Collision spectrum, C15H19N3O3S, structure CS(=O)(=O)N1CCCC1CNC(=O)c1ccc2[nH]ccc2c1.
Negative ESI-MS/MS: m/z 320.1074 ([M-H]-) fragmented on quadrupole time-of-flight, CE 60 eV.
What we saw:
(114.0338 34);(115.0426 380) C8H5N-;(116.0500 189) C8H6N-;(141.0456 181) C9H5N2-;(143.0609 27) C9H7N2-;(169.0408 27);(170.0482 44);(171.0564 999) C10H7N2O-
